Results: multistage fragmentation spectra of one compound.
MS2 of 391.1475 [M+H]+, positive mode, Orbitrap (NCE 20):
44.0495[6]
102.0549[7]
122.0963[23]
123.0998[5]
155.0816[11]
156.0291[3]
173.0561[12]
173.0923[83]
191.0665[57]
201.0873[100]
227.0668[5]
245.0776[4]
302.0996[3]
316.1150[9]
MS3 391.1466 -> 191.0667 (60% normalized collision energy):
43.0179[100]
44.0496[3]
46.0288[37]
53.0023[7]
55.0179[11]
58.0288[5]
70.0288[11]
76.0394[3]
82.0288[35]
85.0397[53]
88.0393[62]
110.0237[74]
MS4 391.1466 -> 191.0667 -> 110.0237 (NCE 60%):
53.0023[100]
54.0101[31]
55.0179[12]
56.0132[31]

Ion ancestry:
C14H23N4O9+ -(C8H12N2O4)-> C6H11N2O5+ -(CH7NO3)-> C5H4NO2+
Formula	C14H22N4O9
Name	Epitalon
Smiles	CC(N)C(=O)NC(CCC(=O)O)C(=O)NC(CC(=O)O)C(=O)NCC(=O)O
